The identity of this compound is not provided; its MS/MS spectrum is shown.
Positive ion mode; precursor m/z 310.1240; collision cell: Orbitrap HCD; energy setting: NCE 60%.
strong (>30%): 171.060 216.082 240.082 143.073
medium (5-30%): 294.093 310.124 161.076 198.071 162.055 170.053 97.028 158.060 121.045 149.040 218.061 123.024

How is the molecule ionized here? [M+H]+. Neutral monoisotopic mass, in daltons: 309.1165. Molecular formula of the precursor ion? C19H17FNO2+. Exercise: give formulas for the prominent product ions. 294.093 C18H13FNO2+; 218.061 C12H9FNO2+; 216.082 C13H11FNO+; 198.071 C13H9FN+; 158.060 C10H8NO+; 143.073 C10H9N+. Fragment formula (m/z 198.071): C13H9FN+. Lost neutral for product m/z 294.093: CH4. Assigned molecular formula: C19H16FNO2. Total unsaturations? 12. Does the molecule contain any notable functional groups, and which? phenol; benzene ring; pyridine; aryl fluoride. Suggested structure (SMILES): CCc1c(O)cc(-c2ccc(F)cc2)n(-c2ccccc2)c1=O.
